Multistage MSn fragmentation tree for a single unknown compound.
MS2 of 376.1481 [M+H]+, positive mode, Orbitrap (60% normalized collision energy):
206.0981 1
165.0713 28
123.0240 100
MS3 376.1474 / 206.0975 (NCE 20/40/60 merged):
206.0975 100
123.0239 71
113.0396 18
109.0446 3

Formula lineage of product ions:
C21H24ClFNO2+, minus C9H11ClO gives C12H13FNO+
{"formula": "C21H23ClFNO2", "class": "Organic oxygen compounds > Organooxygen compounds > Carbonyl compounds", "smiles": "O=C(CCCN1CCC(O)(c2ccc(Cl)cc2)CC1)c1ccc(F)cc1", "name": "haloperidol"}
